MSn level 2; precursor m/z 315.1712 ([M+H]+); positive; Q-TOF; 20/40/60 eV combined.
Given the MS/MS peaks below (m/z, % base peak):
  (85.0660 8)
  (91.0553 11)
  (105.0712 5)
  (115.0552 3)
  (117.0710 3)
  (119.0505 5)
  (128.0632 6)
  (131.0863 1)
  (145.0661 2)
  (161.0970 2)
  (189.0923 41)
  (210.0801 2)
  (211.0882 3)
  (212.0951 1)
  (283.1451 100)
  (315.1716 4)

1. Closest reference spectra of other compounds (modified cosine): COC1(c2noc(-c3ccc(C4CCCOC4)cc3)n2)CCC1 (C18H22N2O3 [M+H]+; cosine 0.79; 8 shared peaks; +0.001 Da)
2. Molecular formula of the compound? C18H22N2O3
3. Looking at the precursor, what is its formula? C18H23N2O3+
4. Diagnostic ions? 91.0553 = benzyl/tropylium
5. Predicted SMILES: COC1(c2noc(-c3cccc(C4CCCOC4)c3)n2)CCC1
